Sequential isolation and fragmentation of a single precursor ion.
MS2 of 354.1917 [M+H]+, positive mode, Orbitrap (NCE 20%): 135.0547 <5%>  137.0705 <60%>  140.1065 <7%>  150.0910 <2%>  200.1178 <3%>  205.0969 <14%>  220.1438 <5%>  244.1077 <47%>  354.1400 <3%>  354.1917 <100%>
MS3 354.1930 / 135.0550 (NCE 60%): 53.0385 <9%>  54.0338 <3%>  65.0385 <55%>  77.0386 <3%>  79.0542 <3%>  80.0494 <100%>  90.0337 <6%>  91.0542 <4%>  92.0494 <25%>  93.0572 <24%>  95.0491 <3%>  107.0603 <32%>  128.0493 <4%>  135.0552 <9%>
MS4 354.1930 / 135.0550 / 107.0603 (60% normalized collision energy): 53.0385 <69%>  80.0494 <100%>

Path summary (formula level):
C19H24N5O2+, minus C12H17N3O gives C7H7N2O+, minus CO gives C6H7N2+
Q: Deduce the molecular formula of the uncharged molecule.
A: C19H23N5O2
Q: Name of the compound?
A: 1-[1-(1-ethyl-3-methyl-1H-pyrazole-5-carbonyl)piperidin-4-yl]-2,3-dihydro-1H-1,3-benzodiazol-2-one
Q: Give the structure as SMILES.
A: CCn1nc(C)cc1C(=O)N1CCC(n2c(=O)[nH]c3ccccc32)CC1
